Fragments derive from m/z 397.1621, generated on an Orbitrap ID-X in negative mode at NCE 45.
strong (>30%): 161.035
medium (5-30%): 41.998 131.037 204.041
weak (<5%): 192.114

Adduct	[M-H]-
Neutral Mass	398.1703
Candidate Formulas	C24H24F2O3 (+0.1 ppm), C22H26F4S (+0.6 ppm), C19H22N6O4 (-2.2 ppm); 54 CHNOPSFCl formulas within 5 ppm
Formula	C19H22N6O4
Smiles	Cc1[nH]ncc1CCCNC(=O)CCNC(=O)c1cc2cccc([N+](=O)[O-])c2[nH]1
